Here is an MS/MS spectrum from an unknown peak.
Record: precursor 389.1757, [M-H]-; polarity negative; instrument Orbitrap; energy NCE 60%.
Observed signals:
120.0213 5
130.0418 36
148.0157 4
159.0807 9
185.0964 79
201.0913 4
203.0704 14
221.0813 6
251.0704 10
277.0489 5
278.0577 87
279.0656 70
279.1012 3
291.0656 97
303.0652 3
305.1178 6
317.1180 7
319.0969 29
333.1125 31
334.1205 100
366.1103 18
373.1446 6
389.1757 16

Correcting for [M-H]-, the parent compound comes out at 389.1757 + 1.0073 = 390.1830 Da.
Of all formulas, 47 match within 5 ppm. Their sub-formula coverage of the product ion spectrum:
C23H28F2OS +0.2 ppm, 95%
C25H26O4 -0.3 ppm, 97%
C20H27ClN4O2 +1.9 ppm, 96%
C18H26N6O2S -2.1 ppm, 96%
C19H27N4O3P +2.3 ppm, 96%
Tie-break: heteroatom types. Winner C25H26O4 (-0.3 ppm, RDBE 13); runner-up C20H27ClN4O2 needs more element kinds.
Subformula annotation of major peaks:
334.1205 C21H18O4-, loss of C4H7
333.1125 C21H17O4-, loss of butene (C4H8)
319.0969 C20H15O4-, loss of C5H10
279.0656 C17H11O4-, loss of C8H14
278.0577 C17H10O4-, loss of C8H15
251.0704 C16H11O3-, loss of C9H14O
185.0964 C13H13O-, loss of C12H12O3
159.0807 C11H11O-, loss of C14H14O3
130.0418 C9H6O-, loss of C16H19O3
Which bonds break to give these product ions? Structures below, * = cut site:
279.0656 *Cc1cc(-c2cc(=O)c3cc(C*)c(O)cc3o2)ccc1O
278.0577 *Cc1cc(-c2cc(=O)c3cc(C*)c(O)cc3o2)ccc1O
159.0807 *c1ccc(O)c(CC=C(C)C)c1
Identity: Licoflavone B, C25H26O4, structure CC(C)=CCc1cc(-c2cc(=O)c3cc(CC=C(C)C)c(O)cc3o2)ccc1O.
Anyone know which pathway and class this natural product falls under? Shikimates and Phenylpropanoids / Flavonoids / Flavones
